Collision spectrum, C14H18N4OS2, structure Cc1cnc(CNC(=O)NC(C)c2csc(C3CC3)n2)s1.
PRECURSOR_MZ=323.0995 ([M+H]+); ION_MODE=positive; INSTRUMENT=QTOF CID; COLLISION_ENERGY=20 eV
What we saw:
high (30-100%): 112.022 129.049 152.053
mid (5-30%): 155.028 169.080 195.059
low (0-5%): 172.055 323.100
CCS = 174.6
